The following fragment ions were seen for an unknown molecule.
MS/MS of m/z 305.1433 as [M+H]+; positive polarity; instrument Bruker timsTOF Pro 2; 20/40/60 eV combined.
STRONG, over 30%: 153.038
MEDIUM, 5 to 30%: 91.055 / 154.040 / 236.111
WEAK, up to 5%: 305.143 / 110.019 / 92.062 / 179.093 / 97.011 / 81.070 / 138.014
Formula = C15H20N4OS
Smiles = c1(CC)cc(C(=O)N2CCCC(n3cncn3)C2)sc1C
Name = 1-(4-ethyl-5-methylthiophene-2-carbonyl)-3-(1H-1,2,4-triazol-1-yl)piperidine
